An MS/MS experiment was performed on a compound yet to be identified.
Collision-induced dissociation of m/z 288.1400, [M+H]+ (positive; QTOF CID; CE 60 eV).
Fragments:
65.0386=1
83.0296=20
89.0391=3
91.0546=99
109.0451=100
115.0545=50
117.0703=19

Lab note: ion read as [M+H]+, so M = 288.1400 - 1.0073 = 287.1327 Da.
Taking C17H18FNO2 from the 23 candidates at 10 ppm (+2.0 ppm error, RDBE 9).
Consistent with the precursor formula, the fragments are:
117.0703 C9H9+, loss of C8H10FNO2
115.0545 C9H7+, loss of C8H12FNO2
109.0451 C7H6F+, loss of C10H13NO2; fluorobenzyl
91.0546 C7H7+, loss of C10H12FNO2; benzyl/tropylium
89.0391 C7H5+, loss of C10H14FNO2
So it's O=C(Cc1ccc(F)cc1)NCC(O)Cc1ccccc1, which fits C17H18FNO2.
